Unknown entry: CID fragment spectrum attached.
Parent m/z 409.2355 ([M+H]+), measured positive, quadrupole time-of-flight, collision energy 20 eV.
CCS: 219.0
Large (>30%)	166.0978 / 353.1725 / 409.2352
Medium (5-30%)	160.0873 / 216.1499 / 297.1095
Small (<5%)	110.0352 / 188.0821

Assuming [M+H]+, subtracting the adduct gives 409.2355 - 1.0073 = 408.2282 Da for the neutral.
Searched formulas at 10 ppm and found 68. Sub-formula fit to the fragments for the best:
C24H31F3O2 +1.5 ppm, 100%
C20H33N4O3P -2.0 ppm, 100%
C22H28N6O2 +2.1 ppm, 100%
C17H29ClN10 +4.2 ppm, 100%
C26H32O4 -4.5 ppm, 100%
Candidates C22H28N6O2 and C26H32O4 share identical fragment coverage; final call C22H28N6O2 (+2.1 ppm, RDBE 12).
Main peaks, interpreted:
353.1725 C18H21N6O2+, loss of butene (C4H8)
297.1095 C14H13N6O2+, loss of C8H16
216.1499 C13H18N3+, loss of C9H11N3O2
166.0978 C8H12N3O+, loss of C14H17N3O
160.0873 C9H10N3+, loss of C13H19N3O2
Q: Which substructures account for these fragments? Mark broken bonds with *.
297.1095 *n1nccc1NC(=O)C(=O)Nc1cc(-c2ccccc2)nn1*
216.1499 *Nc1cc(-c2ccccc2)nn1C(C)(C)C
166.0978 *C(=O)Nc1ccnn1CC(C)C
160.0873 *Nc1cc(-c2ccccc2)nn1*
The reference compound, O=C(Nc1ccnn1CC(C)C)C(=O)Nc1cc(-c2ccccc2)nn1C(C)(C)C, has the formula C22H28N6O2.
